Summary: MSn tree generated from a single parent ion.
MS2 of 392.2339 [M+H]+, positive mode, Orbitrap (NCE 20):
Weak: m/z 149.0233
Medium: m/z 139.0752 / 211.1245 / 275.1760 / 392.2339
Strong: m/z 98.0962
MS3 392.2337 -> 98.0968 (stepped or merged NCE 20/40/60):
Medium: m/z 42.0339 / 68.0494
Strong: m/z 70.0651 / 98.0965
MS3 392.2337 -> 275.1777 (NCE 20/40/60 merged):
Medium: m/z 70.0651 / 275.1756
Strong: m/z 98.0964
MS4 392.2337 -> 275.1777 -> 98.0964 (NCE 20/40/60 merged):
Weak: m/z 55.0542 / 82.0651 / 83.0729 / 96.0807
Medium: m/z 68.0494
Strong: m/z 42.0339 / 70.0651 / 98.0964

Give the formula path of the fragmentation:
C24H30N3O2+ -(C18H18N2O2)-> C6H12N+
FORMULA: C24H29N3O2
SMILES: COc1ccc(C(CNC(=O)C2CCCCN2C)c2c[nH]c3ccccc23)cc1
